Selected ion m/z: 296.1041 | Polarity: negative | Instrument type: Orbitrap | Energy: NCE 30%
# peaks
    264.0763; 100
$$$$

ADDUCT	[M-H]-
FORMULA	C16H15N3O3
SMILES	C(=O)(OC)c1[nH]ncc1NC(=O)c1ccc2c(c1)CCC=C2
